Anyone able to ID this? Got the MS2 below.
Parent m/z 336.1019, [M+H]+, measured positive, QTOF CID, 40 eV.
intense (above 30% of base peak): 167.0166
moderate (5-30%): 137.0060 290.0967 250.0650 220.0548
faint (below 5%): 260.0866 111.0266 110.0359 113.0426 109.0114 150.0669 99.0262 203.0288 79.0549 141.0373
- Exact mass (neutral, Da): 335.0940
- Formula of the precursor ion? C15H18N3O4S+
- Product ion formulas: 290.0967 C14H16N3O2S+, 250.0650 C11H12N3O2S+, 220.0548 C10H10N3OS+, 167.0166 C8H7O2S+, 137.0060 C7H5OS+
- m/z 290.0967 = C14H16N3O2S+
- Losses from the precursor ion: CH2O2 (formic acid (or H2O + CO)) to 290.0967
- Which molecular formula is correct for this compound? C15H17N3O4S
- Sum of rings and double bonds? 9
- Substructures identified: carboxylic acid; amide; thiophene; pyrazole
- Putative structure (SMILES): CC(C)(C(=O)O)n1cc(NC(=O)c2cc3c(s2)CCOC3)cn1
